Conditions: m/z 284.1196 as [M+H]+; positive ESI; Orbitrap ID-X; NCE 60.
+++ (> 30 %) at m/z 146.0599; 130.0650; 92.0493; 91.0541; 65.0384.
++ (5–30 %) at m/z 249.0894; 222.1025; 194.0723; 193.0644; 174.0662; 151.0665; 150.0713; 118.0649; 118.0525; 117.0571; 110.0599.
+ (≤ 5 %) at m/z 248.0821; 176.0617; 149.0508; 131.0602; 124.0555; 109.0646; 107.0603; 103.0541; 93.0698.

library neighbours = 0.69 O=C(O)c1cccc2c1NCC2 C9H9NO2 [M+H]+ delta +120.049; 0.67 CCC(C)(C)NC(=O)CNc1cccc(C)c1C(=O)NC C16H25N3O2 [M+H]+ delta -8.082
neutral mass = 283.1121
formula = C16H14FN3O
precursor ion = C16H15FN3O+
class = Organoheterocyclic compounds > Diazanaphthalenes > Benzodiazines
smiles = Cc1ccccc1-n1c(CF)nc2ccc(N)cc2c1=O
name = afloqualone
